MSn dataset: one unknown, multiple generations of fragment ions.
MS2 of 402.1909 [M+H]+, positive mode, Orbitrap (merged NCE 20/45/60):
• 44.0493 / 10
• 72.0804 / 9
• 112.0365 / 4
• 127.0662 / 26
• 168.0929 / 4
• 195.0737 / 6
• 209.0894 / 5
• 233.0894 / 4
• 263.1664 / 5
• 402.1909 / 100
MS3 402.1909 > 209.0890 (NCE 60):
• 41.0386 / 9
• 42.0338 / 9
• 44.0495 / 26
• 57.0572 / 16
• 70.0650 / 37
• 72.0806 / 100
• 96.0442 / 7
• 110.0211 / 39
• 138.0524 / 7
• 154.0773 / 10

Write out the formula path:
C18H24F4N5O+ -(C7H13F2N3O)-> C11H11F2N2+
FORMULA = C18H23F4N5O
SMILES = CCc1ncnc(N2CC3CN(C4CCN(CC(F)(F)F)C4=O)CC3C2)c1F
